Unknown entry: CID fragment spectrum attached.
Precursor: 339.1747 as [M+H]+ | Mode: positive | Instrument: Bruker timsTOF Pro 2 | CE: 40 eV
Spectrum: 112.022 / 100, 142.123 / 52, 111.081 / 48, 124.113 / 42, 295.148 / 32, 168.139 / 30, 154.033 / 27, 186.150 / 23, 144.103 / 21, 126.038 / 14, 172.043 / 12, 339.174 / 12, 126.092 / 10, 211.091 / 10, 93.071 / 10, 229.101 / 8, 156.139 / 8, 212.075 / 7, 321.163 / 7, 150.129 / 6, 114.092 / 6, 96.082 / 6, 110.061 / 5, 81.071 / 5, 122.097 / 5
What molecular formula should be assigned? C17H26N2O3S. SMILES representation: Cc1ncsc1CCC(=O)N1CC(C)OC2(CCOC(C)C2)C1.
